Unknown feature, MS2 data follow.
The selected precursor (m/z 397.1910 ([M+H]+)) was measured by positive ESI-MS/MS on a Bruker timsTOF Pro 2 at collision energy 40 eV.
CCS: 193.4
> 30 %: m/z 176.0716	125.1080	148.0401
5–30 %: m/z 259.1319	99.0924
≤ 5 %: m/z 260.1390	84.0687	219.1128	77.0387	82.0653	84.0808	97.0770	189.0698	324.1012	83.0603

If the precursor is [M+H]+, then M = 397.1910 - 1.0073 = 396.1837 Da.
Taking C18H28N4O4S from the 92 candidates at 10 ppm (+1.5 ppm error, RDBE 7).
The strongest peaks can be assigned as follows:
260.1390 C14H18N3O2+, loss of C4H11NO2S
219.1128 C12H15N2O2+, loss of C6H14N2O2S
176.0716 C10H10NO2+, loss of C8H19N3O2S
148.0401 C8H6NO2+, loss of C10H23N3O2S
125.1080 C7H13N2+, loss of C11H16N2O4S
99.0924 C5H11N2+, loss of C13H18N2O4S
84.0687 C4H8N2+, loss of C14H21N2O4S
Verdict: N,N-diethyl-4-[3-(2-oxo-2,3-dihydro-1,3-benzoxazol-3-yl)propyl]piperazine-1-sulfonamide, formula C18H28N4O4S, SMILES CCN(CC)S(=O)(=O)N1CCN(CCCn2c(=O)oc3ccccc32)CC1.
